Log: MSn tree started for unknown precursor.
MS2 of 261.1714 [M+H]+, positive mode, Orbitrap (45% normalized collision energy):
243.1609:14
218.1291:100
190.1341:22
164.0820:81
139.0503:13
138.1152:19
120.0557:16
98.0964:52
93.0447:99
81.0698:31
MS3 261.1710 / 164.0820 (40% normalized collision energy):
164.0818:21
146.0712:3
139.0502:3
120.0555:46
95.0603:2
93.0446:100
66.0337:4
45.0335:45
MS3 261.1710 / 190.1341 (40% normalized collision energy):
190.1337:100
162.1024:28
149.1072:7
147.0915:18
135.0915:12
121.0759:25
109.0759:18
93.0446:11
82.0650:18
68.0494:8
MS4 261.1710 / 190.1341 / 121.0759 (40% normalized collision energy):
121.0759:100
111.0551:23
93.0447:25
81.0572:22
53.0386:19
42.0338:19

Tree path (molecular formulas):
C14H21N4O+, minus C6H11N gives C8H10N3O+
C14H21N4O+, minus C3H5NO gives C11H16N3+, minus C4H7N gives C7H9N2+
- Identify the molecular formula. C14H20N4O
- Best-matching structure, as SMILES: n1ccc(C(=O)N2CCN3CCCCC3C2)nc1C
